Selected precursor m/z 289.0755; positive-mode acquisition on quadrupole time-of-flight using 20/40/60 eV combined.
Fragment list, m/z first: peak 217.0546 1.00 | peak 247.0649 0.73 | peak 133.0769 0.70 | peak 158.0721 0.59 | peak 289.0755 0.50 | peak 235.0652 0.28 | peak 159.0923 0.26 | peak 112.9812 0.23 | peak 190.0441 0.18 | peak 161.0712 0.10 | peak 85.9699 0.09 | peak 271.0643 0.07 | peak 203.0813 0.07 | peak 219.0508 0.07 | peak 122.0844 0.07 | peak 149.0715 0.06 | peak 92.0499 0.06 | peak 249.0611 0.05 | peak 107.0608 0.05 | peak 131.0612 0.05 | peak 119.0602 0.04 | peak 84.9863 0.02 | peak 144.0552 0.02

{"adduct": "[M+H]+", "formula": "C13H12N4O2S", "smiles": "CN1C(=O)CCN(C(=O)c2cnsn2)c2ccccc21"}
